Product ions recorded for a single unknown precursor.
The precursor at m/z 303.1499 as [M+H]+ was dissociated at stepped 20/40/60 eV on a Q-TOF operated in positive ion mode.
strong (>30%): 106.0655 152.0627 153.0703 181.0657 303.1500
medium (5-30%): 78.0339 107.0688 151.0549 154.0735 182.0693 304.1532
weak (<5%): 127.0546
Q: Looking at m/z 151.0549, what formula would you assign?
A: C12H7+
Q: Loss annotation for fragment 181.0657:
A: C7H10N2
Q: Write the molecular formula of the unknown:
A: C20H18N2O
Q: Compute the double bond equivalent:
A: 13
Q: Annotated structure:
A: O=C(NCCc1ccccn1)c1ccc(-c2ccccc2)cc1
